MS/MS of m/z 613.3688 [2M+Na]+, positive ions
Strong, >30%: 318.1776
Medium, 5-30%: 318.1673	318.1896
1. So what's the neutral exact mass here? 295.1896
2. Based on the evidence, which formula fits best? C15H25N3O3
3. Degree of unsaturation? 5
4. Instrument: Bruker timsTOF Pro 2
5. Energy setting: 60 eV
6. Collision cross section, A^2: 245.6
